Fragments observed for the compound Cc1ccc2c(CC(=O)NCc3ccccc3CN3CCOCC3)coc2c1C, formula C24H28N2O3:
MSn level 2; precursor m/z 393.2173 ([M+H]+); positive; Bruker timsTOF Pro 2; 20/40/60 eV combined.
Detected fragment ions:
mz,intensity,formula
91.054,6,C7H7+
93.070,5,C7H9+
105.070,11,C8H9+
120.081,26,C8H10N+
130.066,7,C9H8N+
156.081,6,C11H10N+
159.081,22,C11H11O+
184.076,15,C12H10NO+
190.123,5,C12H16NO+
232.089,25,
247.112,34,
306.149,11,C20H20NO2+
393.218,100,C24H29N2O3+
